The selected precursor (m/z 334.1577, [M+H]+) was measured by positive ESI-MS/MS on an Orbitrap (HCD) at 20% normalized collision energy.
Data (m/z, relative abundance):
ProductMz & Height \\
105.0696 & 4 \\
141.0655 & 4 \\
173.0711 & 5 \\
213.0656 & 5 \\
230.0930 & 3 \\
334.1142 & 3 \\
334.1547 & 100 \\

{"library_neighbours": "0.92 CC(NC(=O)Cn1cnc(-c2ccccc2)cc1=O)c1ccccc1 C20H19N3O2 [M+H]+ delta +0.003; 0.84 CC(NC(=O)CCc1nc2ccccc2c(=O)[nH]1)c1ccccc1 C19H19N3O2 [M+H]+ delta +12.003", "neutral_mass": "333.1511", "formula": "C17H23N3O2S", "fragments": "173.0711 C10H9N2O+; 141.0655 C6H9N2O2+"}
